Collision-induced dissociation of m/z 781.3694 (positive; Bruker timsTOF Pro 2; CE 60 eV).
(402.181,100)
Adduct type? [2M+Na]+. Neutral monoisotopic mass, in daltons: 379.1896. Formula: C22H25N3O3.
